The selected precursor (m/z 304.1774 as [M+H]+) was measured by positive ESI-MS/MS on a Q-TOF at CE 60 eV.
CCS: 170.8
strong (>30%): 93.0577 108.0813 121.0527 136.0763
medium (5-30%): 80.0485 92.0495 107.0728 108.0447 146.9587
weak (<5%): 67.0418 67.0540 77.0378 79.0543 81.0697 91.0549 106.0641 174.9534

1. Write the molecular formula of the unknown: C15H21N5O2
2. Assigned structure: CCc1c(C(=O)N2CC(OC)C(c3c[nH]nn3)C2)ccn1C
